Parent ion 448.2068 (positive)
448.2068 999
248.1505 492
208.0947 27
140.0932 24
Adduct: [M+H]+
Formula: C21H24F3N7O
Fragments: 248.1505 C12H18N5O+
Groups: amide, nitrile, benzene ring, trifluoromethyl
Smiles: CNc1nc(C)nc(NC2CCCC(C(=O)NCc3ccc(C#N)cc3C(F)(F)F)C2)n1
Instrument: Orbitrap ID-X
Collision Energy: NCE 20%
